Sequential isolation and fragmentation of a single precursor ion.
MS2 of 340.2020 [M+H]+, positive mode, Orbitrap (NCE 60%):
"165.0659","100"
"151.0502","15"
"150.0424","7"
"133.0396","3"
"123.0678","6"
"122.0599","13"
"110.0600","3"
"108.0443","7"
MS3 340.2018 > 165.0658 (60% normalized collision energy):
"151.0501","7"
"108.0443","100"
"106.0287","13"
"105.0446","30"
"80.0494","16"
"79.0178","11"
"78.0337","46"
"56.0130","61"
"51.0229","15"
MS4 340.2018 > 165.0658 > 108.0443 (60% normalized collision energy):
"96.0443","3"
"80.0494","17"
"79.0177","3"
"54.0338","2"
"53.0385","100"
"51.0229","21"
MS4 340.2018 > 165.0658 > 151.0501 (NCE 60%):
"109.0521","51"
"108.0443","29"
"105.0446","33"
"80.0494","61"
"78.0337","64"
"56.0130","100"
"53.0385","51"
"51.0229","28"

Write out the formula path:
C20H26N3O2+ -(C12H17N)-> C8H9N2O2+ -(C2H3NO)-> C6H6NO+
C20H26N3O2+ -(C12H17N)-> C8H9N2O2+ -(CH2)-> C7H7N2O2+
formula: C20H25N3O2
smiles: COc1ccc(CNC(=O)NC2CCC(c3ccccc3)CC2)cn1
